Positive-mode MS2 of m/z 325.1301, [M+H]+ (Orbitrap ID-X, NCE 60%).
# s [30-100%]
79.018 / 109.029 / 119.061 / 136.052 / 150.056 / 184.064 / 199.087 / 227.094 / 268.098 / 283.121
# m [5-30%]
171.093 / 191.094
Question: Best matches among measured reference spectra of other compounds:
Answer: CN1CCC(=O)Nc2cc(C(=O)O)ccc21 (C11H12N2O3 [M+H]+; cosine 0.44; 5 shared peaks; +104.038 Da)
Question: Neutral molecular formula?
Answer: C17H16N4O3
Question: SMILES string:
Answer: CC(=O)Nc1cc2nn(-c3ccc4c(c3)OCCO4)nc2cc1C
